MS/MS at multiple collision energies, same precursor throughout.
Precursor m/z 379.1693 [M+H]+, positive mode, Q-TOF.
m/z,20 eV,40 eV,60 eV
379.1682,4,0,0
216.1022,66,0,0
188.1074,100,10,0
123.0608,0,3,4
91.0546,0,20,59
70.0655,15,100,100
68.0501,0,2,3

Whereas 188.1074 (C12H14NO+) is the most intense fragment under gentle conditions, 70.0655 (C4H8N+) prevails under harsh ones.
Q: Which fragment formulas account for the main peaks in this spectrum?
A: 216.1022 C13H14NO2+, 188.1074 C12H14NO+, 91.0546 C7H7+, 70.0655 C4H8N+
Q: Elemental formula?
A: C19H26N2O4S
Q: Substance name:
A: 2,2-dimethyl-4-[1-(2-phenylacetyl)pyrrolidine-2-carbonyl]-1lambda6-thiomorpholine-1,1-dione
Q: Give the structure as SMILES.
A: CC1(C)CN(C(=O)C2CCCN2C(=O)Cc2ccccc2)CCS1(=O)=O
